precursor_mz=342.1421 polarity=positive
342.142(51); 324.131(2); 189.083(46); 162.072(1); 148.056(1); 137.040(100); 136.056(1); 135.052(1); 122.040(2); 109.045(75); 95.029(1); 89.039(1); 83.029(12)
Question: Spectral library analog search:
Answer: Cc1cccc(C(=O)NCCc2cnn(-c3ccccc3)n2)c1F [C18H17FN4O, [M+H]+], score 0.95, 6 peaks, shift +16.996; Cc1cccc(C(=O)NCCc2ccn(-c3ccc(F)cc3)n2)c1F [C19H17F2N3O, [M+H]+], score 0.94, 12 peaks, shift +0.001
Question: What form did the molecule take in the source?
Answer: [M+H]+
Question: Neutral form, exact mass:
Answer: 341.1340
Question: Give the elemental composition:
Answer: C19H17F2N3O
Question: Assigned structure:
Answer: O=C(NCCc1ccn(-c2ccc(F)cc2)n1)c1ccc(CF)cc1
Question: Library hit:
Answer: 4-(fluoromethyl)-N-{2-[1-(4-fluorophenyl)-1H-pyrazol-3-yl]ethyl}benzamide
Question: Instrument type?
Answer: Bruker timsTOF Pro 2
Question: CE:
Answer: stepped 20/40/60 eV
Question: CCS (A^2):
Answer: 181.9
